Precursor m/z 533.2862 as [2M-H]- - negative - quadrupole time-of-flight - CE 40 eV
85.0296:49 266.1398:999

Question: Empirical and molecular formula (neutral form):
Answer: C14H21NO4
Question: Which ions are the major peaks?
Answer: 266.1398 C14H20NO4-, 85.0296 C4H5O2-
Question: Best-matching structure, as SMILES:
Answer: O1CCN(C(=O)C2CC2C(=O)O)CC12CCCCC2
